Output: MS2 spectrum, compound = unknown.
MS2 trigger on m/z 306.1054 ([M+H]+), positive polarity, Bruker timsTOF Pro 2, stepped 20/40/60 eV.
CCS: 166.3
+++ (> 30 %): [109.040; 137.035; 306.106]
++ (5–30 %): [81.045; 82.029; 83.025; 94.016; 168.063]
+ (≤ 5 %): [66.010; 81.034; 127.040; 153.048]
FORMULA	C15H13F2N3O2
NAME	5,8-difluoro-2-(6-methoxypyridazine-3-carbonyl)-1,2,3,4-tetrahydroisoquinoline
SMILES	COc1ccc(C(=O)N2CCc3c(F)ccc(F)c3C2)nn1
